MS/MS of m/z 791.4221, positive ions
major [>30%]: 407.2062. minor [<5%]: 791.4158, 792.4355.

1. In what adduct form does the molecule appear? [2M+Na]+
2. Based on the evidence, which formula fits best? C21H28N4O3
3. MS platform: Bruker timsTOF Pro 2
4. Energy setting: 20 eV
5. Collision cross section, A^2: 277.0
